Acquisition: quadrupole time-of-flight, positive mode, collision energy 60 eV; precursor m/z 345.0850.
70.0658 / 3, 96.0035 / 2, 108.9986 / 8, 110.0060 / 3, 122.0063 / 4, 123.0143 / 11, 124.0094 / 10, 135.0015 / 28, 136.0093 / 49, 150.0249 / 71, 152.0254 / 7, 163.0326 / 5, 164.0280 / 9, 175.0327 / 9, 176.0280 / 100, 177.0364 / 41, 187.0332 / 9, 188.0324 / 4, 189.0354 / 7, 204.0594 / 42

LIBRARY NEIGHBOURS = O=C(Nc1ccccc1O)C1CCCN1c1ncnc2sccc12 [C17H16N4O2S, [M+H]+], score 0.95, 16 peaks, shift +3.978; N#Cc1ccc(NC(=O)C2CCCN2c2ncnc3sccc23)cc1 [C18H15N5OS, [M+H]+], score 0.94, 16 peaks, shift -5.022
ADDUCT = [M+H]+
FORMULA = C16H16N4OS2
FRAGMENTS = 176.0280 C8H6N3S+, 150.0249 C7H6N2S+, 136.0093 C6H4N2S+
SMILES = C1(C(=O)Nc2csc(C)c2)CCCN1c1ncnc2sccc12
